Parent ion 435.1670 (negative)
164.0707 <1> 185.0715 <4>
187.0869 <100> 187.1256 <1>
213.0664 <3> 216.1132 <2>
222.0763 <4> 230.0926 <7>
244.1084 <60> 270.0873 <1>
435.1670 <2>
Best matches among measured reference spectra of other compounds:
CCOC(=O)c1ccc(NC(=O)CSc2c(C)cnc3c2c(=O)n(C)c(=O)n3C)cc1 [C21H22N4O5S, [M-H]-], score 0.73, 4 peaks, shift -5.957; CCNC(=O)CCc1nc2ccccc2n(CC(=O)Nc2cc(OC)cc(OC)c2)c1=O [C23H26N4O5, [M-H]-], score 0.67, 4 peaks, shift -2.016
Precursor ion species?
[M-H]-
exact_mass_neutral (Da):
436.1747
Formulas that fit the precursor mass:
C23H32O4S2 (+0.2 ppm), C23H24N4O5 (-0.9 ppm), C15H29Cl2F3N6O (+2.5 ppm), C17H30Cl2N6O3 (-3.1 ppm), C25H34Cl2S (-3.6 ppm); 93 CHNOPSFCl formulas within 5 ppm
Q: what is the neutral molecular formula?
C23H24N4O5
What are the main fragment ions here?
244.1084 C13H14N3O2-, 230.0926 C12H12N3O2-, 187.0869 C11H11N2O-
Molecule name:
ETHYL 3-(2-{3-[2-(METHYLCARBAMOYL)ETHYL]-2-OXO-1,2-DIHYDROQUINOXALIN-1-YL}ACETAMIDO)BENZOATE
What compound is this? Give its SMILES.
C(C)OC(=O)c1cccc(NC(=O)Cn2c(=O)c(CCC(=O)NC)nc3ccccc32)c1
Which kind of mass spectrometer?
Orbitrap ID-X
Collision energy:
30% (normalized)
